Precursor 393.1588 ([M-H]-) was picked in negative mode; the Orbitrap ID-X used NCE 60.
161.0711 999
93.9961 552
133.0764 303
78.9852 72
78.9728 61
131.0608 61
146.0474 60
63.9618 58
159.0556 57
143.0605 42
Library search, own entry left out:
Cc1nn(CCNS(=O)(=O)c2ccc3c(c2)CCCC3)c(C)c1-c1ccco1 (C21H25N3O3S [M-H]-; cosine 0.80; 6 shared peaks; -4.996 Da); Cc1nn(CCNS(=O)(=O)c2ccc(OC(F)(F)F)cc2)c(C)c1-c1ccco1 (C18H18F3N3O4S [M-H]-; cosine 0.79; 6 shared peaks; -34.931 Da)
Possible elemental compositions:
C11H29ClFN6O4P (+0.1 ppm), C20H27ClN2O4 (+0.4 ppm), C24H21F3N2 (+1.0 ppm), C18H26N4O4S (-3.6 ppm), C14H27F4N2O4P (+4.1 ppm); 56 CHNOPSFCl formulas within 5 ppm
Which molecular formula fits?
C18H26N4O4S
Compound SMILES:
Cc1nn(CCNC(=O)C2CCN(S(C)(=O)=O)CC2)c(C)c1-c1ccco1
